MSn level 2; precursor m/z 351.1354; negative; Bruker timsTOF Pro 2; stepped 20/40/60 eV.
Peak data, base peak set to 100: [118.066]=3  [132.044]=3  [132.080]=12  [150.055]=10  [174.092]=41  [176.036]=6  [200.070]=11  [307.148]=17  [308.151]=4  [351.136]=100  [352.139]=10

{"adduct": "[M-H]-", "formula": "C20H20N2O4", "smiles": "Cc1ccc(C(=O)O)cc1NC(=O)Cc1ccc(N2CCCC2=O)cc1"}
